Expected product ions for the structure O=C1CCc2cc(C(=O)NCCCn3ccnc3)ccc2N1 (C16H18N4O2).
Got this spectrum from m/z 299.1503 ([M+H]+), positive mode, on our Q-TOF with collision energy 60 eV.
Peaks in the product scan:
# above 30% of base peak
118.066,146.060,174.055
# 5-30%
91.054,104.050,117.058
# below 5%
77.039,132.045
Ion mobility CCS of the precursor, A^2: 180.1
